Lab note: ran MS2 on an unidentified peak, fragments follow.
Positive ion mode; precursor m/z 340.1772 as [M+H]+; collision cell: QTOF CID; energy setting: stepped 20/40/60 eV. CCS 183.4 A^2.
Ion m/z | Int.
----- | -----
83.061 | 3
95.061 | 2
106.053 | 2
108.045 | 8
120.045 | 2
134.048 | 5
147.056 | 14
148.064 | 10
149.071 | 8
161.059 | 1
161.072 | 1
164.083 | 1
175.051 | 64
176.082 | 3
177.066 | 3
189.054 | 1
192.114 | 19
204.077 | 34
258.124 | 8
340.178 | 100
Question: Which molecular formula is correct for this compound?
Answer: C18H21N5O2
Question: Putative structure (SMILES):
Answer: c1cc(C)nn1C1CCN(C(=O)c2cnc3cc(OC)ccn23)CC1
Question: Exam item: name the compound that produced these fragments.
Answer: 1-{7-methoxyimidazo[1,2-a]pyridine-3-carbonyl}-4-(3-methyl-1H-pyrazol-1-yl)piperidine
